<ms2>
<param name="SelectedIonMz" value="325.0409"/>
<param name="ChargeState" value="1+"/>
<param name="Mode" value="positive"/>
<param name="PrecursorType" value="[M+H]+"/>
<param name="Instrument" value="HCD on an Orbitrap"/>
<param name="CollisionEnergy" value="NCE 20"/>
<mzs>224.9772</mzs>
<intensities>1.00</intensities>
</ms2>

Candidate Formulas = C14H13ClN2O3S (+0.3 ppm), C13H15Cl2FO4 (+1.5 ppm), C10H3F3N8O2 (+1.6 ppm), C11H11ClF6O2 (-4.8 ppm); 57 CHNOPSFCl formulas within 5 ppm
Formula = C14H13ClN2O3S
Class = 1-benzothiophenes
Name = 3-chloro-N'-(cyclopropylcarbonyl)-6-methoxy-1-benzothiophene-2-carbohydrazide
Smiles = COc1ccc2c(Cl)c(C(=O)NNC(=O)C3CC3)sc2c1
